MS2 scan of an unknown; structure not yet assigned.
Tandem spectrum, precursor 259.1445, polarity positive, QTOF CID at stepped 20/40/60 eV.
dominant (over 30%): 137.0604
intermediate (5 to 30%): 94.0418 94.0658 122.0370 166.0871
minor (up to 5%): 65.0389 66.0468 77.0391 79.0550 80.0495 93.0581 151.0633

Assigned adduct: [M+H]+. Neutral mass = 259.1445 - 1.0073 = 258.1372 Da.
13 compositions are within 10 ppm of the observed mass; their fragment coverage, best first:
C15H18N2O2 +1.5 ppm, 99%
C12H19FN2O3 -2.9 ppm, 99%
C6H20FN6O2P +1.1 ppm, 90%
C13H23O3P -4.9 ppm, 79%
C8H15FN8O +7.5 ppm, 27%
Candidate C15H18N2O2 preferred (+1.5 ppm, RDBE 8); candidates such as C12H19FN2O3 achieve the same coverage only with more heteroatom kinds.
Major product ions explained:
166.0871 C9H12NO2+, loss of C6H7N
137.0604 C8H9O2+, loss of C7H10N2
122.0370 C7H6O2+, loss of C8H13N2
94.0658 C6H8N+, loss of C9H11NO2
94.0418 C6H6O+, loss of C9H13N2O
Fragment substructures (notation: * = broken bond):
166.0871 *N(C)Cc1ccc(OC)c(O)c1
137.0604 *Cc1ccc(OC)c(O)c1
122.0370 *c1ccc(OC)c(O)c1
94.0658 *Cc1cccnc1
Formula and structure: C15H18N2O2; COc1ccc(CN(C)Cc2cccnc2)cc1O
